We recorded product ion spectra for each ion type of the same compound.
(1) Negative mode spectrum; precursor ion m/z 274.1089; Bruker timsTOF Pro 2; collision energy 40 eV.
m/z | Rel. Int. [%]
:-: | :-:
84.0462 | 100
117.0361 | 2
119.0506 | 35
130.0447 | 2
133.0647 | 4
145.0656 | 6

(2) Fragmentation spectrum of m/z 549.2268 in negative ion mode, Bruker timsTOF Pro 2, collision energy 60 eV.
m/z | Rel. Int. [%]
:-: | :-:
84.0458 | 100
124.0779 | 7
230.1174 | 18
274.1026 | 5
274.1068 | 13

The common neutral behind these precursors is 275.1162 from 274.1089 as [M-H]-, 275.1170 from 549.2268 as [2M-H]-.
Formula: C15H17NO4
Fragments: from the [2M-H]- precursor, 274.1068 C15H16NO4-; 230.1174 C14H16NO2-; 124.0779 C7H10NO-; 84.0458 C4H6NO-
Smiles: CC(NC(=O)C1(C(=O)O)CC1)C1COc2ccccc21
